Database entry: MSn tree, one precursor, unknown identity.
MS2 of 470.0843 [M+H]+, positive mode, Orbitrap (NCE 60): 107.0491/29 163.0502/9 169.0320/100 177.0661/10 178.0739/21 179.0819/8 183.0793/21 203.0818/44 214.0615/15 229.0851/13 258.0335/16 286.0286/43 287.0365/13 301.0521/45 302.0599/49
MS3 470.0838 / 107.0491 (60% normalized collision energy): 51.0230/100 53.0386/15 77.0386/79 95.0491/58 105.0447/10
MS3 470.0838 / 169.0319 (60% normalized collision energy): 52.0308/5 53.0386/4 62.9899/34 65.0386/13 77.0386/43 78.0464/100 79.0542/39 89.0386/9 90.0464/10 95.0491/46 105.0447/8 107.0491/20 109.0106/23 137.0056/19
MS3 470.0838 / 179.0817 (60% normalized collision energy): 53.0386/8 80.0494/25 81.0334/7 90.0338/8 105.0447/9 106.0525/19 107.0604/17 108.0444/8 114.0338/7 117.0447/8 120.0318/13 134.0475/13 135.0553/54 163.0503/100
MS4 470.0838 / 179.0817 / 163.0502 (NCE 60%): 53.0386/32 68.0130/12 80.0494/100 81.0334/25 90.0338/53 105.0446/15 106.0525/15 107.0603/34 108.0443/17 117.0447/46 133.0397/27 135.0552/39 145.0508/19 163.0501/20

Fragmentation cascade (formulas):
C22H20N3O5S2+, minus C15H13N3O4S2 gives C7H7O+
C22H20N3O5S2+, minus C14H11N3O3S gives C8H9O2S+
C22H20N3O5S2+, minus C13H9NO3S2 gives C9H11N2O2+, minus CH4 gives C8H7N2O2+
Question: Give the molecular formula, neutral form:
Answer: C22H19N3O5S2
Question: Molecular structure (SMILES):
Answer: COc1cc2ncn(-c3cc(OCc4ccccc4S(C)(=O)=O)c(C#N)s3)c2cc1OC
